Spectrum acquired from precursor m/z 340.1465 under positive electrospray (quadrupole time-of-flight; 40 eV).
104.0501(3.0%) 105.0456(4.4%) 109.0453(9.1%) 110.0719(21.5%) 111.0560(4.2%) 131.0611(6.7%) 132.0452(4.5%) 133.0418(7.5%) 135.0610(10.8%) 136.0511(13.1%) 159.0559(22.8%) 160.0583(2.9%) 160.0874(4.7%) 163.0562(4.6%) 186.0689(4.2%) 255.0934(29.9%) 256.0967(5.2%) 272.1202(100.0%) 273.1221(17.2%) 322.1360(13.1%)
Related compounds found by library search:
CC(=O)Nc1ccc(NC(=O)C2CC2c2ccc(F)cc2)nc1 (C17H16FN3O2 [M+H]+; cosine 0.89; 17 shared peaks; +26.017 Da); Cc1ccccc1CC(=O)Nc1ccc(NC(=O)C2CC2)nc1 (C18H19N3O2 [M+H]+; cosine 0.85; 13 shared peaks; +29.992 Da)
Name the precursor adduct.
[M+H]+
Neutral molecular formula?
C19H18FN3O2
Tentative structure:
N(C(=O)C1CC1)c1ccc(NC(=O)C2CC2c2cccc(F)c2)cn1
